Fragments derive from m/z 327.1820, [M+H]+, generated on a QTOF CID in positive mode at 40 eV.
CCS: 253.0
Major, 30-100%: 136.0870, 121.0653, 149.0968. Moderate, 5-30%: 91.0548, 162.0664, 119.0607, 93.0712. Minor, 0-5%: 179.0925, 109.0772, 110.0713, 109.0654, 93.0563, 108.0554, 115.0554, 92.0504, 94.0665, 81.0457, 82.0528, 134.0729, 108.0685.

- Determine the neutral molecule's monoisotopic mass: 326.1743
- Precursor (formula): C18H23N4O2+
- Product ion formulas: 162.0664 C8H8N3O+; 149.0968 C10H13O+; 136.0870 C7H10N3+; 119.0607 C7H7N2+; 91.0548 C7H7+
- Determine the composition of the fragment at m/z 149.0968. C10H13O+
- Going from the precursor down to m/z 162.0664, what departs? C10H15NO
- Give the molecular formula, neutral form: C18H22N4O2
- rdbe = 10
- Detected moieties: methoxy, urea, benzene ring
- Give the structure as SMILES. COc1ccccc1C(C)(C)NC(=O)Nc1ccc(C2CC2)nn1
